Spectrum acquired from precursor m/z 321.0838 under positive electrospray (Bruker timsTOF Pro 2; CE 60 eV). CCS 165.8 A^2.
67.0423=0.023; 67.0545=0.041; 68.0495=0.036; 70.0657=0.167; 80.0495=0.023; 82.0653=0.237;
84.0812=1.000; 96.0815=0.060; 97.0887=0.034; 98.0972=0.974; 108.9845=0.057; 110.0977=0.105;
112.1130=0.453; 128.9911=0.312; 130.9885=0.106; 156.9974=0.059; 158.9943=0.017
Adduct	[M+H]+
Formula	C13H18ClFN2O2S
Diagnostic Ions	70.0657 = pyrrolinium (proline/pyrrolidine immonium)
Rdbe	5
Smiles	CCN1CCCC1CNS(=O)(=O)c1cc(F)ccc1Cl
